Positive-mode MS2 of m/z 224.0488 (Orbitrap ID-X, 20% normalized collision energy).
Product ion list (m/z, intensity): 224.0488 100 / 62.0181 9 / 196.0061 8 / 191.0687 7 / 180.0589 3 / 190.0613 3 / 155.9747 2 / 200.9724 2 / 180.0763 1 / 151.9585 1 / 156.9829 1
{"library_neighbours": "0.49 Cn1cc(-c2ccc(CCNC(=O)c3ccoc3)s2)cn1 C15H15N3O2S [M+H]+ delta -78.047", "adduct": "[M+H]+", "neutral_mass": "223.0415", "formula": "C9H9N3O2S", "fragments": "180.0589 C8H10N3S+"}
